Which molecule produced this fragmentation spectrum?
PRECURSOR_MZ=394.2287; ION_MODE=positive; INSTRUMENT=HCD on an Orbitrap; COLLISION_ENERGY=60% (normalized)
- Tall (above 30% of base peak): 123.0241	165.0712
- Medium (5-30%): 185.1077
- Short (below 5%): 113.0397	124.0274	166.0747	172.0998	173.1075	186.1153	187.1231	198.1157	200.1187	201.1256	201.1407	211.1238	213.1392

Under [M+H]+, neutral M equals 394.2287 - 1.0073 = 393.2214 Da.
Taking C24H28FN3O from the 23 candidates at 5 ppm (-0.6 ppm error, RDBE 12).
Fragment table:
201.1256 C12H15N3+, loss of C12H14FO
200.1187 C12H14N3+, loss of C12H15FO
187.1231 C12H15N2+, loss of C12H14FNO
186.1153 C12H14N2+, loss of C12H15FNO
185.1077 C12H13N2+, loss of C12H16FNO
165.0712 C10H10FO+, loss of C14H19N3
123.0241 C7H4FO+, loss of C17H25N3
Bond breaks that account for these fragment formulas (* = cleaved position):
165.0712 *CCCC(=O)c1ccc(F)cc1
123.0241 *C(=O)c1ccc(F)cc1
Identification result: lumateperone (C24H28FN3O) with SMILES CN1CCN2c3c(cccc31)C1CN(CCCC(=O)c3ccc(F)cc3)CCC12.
